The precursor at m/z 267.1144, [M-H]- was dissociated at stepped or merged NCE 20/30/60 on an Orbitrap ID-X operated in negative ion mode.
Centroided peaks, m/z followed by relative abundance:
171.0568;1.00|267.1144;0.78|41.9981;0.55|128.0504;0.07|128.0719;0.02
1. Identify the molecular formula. C16H16N2O2
2. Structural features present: amide, alcohol, benzene ring, pyridine
3. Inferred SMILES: O=C(NC1C=CC(CO)C1)c1cccc2cnccc12
